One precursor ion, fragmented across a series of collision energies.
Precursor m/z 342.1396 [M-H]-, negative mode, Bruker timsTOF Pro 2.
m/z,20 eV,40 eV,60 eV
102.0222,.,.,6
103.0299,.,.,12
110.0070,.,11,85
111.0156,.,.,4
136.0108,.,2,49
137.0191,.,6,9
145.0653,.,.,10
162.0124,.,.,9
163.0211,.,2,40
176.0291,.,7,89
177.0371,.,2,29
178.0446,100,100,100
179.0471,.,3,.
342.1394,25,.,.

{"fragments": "178.0446 C8H8N3S-; 176.0291 C8H6N3S-; 103.0299 C6H3N2-", "formula": "C17H21N5OS", "smiles": "CCCn1ccc(CNC(=O)c2sc3nc(C)nc(N)c3c2C)c1", "name": "4-amino-2,5-dimethyl-N-[(1-propyl-1H-pyrrol-3-yl)methyl]thieno[2,3-d]pyrimidine-6-carboxamide"}
